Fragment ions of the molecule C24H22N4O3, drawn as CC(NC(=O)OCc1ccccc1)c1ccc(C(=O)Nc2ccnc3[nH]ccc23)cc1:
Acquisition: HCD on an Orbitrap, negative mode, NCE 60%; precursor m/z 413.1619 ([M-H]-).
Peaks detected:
Minor (0-5%): 41.9980,115.0296,263.0930 | Moderate (5-30%): 132.0561,158.0353,236.0821 | Major (30-100%): 262.0976
